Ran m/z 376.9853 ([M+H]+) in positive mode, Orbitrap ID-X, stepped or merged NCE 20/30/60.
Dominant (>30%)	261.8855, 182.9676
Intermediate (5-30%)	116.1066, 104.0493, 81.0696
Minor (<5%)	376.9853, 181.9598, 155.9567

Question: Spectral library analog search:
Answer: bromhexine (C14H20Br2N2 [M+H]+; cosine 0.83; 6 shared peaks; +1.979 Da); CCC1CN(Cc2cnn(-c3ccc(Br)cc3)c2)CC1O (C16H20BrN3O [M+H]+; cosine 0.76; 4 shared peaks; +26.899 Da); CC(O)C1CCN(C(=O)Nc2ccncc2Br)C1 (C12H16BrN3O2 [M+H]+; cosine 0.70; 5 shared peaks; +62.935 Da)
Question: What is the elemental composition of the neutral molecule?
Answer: C13H18Br2N2O
Question: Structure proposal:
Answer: Nc1c(Br)cc(Br)cc1CNC1CCC(O)CC1
